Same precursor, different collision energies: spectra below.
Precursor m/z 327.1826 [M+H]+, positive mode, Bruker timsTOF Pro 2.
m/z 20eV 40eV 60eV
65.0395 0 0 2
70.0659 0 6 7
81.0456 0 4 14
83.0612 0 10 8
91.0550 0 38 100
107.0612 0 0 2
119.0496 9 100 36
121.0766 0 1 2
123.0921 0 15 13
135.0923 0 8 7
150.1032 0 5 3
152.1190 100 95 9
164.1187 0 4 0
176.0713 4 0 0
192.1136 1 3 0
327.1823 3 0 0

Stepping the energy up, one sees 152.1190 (C8H14N3+) lose its lead to 91.0550 (C7H7+).
1. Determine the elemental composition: C18H22N4O2
2. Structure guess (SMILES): Cc1ccccc1C(=O)NCC(=O)N1CCCC(c2ccn[nH]2)C1
